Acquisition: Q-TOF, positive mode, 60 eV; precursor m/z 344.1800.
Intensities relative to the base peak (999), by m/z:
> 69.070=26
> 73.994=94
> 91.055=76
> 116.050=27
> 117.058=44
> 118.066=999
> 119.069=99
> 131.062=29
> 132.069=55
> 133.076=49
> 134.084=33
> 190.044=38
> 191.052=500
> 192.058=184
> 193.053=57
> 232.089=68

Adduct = [M+H]+
Formula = C19H25N3OS
Rdbe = 9
Groups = thioether, benzene ring
Smiles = c1c(C)cccc1-c1nnc(SC2CC(C)OC(C)C2)n1CC=C
